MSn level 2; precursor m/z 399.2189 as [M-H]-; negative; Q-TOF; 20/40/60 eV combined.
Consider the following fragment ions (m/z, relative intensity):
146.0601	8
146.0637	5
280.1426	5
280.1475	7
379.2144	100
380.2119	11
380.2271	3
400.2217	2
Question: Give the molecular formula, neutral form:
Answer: C22H29FN4O2
Question: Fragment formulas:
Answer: 379.2144 C22H27N4O2-; 146.0601 C9H8NO-
Question: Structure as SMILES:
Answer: CC(C(=O)NCC1CC(=O)N(C(C)(C)C)C1c1cnn(C)c1)c1ccccc1F
